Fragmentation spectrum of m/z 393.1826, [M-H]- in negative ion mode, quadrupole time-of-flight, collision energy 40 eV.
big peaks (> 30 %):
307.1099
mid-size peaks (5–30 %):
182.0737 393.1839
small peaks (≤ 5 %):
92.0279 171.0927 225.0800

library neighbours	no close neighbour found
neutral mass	394.1893
formula	C23H26N2O4
precursor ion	C23H25N2O4-
rdbe	12
smiles	O=C(Nc1cccc(CN2CCCC2=O)c1)c1ccc(OCC2CCCO2)cc1
name	4-[(oxolan-2-yl)methoxy]-N-{3-[(2-oxopyrrolidin-1-yl)methyl]phenyl}benzamide
